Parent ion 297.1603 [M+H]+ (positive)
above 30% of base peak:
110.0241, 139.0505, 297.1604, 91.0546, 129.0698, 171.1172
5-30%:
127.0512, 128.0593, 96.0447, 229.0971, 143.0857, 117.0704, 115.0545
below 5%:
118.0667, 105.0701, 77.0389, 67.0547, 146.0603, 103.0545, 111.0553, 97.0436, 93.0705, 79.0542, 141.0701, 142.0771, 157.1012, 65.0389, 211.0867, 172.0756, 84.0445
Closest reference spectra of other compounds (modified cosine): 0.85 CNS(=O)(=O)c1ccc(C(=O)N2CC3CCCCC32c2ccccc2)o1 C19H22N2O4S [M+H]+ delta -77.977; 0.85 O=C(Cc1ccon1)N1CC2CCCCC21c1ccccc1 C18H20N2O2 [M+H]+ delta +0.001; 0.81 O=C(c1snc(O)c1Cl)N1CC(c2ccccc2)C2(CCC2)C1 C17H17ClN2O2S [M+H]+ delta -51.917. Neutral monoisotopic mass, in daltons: 296.1525. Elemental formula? C18H20N2O2. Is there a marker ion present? 91.0546 = benzyl/tropylium. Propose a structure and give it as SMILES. Cc1cc(C(=O)N2CC(c3ccccc3)C3CCCC32)no1. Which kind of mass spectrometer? Bruker timsTOF Pro 2. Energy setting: stepped 20/40/60 eV. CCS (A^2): 169.8.
